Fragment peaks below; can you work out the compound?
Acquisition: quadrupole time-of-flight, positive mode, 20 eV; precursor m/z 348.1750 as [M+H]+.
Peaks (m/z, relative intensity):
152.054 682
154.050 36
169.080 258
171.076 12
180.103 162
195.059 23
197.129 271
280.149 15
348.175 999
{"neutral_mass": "347.1667", "formula": "C18H25N3O2S", "smiles": "CC(NC(=O)C1CCCN(C(=O)C2CC2)C1)c1csc(C2CC2)n1", "name": "1-cyclopropanecarbonyl-N-[1-(2-cyclopropyl-1,3-thiazol-4-yl)ethyl]piperidine-3-carboxamide"}
